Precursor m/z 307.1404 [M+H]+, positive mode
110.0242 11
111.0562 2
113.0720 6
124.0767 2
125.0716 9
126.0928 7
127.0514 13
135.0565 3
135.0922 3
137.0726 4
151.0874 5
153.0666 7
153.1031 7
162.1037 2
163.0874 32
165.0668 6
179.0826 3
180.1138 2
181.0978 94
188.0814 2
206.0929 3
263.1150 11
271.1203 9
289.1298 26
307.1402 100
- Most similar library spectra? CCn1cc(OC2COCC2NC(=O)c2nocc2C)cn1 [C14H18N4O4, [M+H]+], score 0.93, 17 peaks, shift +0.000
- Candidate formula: C14H18N4O4
- Can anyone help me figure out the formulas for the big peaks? 289.1298 C14H17N4O3+; 181.0978 C9H13N2O2+; 163.0874 C9H11N2O+
- Structure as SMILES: CCn1cc(OC2COCC2NC(=O)c2ocnc2C)cn1
- Identify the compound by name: N-[(3S,4S)-4-[(1-ethyl-1H-pyrazol-4-yl)oxy]oxolan-3-yl]-4-methyl-1,3-oxazole-5-carboxamide
- Which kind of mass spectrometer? Bruker timsTOF Pro 2
- Which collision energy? 20 eV
- CCS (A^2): 170.8
